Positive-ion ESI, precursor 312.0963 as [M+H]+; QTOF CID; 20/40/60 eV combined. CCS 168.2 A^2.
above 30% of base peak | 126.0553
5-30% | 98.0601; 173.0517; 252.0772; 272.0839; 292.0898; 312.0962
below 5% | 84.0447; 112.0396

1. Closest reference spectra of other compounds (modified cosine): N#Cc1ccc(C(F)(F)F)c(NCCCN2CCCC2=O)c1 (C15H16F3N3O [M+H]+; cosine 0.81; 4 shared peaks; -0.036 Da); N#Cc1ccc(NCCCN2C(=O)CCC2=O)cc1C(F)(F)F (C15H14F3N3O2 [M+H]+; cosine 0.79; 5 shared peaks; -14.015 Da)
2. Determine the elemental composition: C14H12F3N3O2
3. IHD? 9
4. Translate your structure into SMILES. N#Cc1ccc(C(F)(F)F)c(NCCN2C(=O)CCC2=O)c1
